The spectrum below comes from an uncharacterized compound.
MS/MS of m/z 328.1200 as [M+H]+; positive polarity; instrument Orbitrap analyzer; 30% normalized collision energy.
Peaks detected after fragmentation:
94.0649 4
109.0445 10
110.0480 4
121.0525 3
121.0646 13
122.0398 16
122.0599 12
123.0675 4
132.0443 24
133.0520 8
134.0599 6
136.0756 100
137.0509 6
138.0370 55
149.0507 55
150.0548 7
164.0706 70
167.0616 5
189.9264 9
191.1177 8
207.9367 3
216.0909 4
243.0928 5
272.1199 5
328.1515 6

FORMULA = C16H14FN5O2
SMILES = COc1ccccc1NC(=O)Cn1nnc(-c2ccccc2F)n1
